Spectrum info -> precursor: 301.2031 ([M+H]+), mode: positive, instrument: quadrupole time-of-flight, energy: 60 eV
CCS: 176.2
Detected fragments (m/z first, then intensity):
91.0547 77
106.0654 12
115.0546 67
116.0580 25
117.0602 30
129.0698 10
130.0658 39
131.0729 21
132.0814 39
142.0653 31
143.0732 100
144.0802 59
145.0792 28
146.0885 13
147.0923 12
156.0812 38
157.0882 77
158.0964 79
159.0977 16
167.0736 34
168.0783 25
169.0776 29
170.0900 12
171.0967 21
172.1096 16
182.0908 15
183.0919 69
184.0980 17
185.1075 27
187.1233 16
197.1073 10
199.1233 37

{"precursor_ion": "C17H25N4O+", "formula": "C17H24N4O", "groups": "amide, tertiary amine, benzene ring, pyrazole", "smiles": "Cc1ccccc1-n1nc(C)c(CNC(=O)CN(C)C)c1C", "name": "N-{[3,5-dimethyl-1-(2-methylphenyl)-1H-pyrazol-4-yl]methyl}-2-(dimethylamino)acetamide"}
